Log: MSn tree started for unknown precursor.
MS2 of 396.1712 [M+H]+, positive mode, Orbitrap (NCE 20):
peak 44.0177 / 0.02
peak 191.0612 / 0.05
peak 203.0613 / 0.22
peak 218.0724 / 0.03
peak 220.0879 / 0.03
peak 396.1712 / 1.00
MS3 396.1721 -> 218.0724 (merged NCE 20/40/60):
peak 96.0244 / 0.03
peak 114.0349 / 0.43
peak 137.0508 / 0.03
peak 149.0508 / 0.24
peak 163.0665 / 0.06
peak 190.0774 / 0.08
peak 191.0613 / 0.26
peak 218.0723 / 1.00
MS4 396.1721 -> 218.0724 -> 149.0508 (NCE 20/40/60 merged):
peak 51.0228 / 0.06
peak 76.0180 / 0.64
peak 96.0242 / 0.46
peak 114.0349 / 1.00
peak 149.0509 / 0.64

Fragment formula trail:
C22H23FN3O3+ -(C11H14O2)-> C11H9FN3O+ -(C3H3NO)-> C8H6FN2+
FORMULA	C22H22FN3O3
SMILES	CC(C)c1ccc(OCC(=O)N2CCc3nc4ccc(F)cn4c(=O)c3C2)cc1
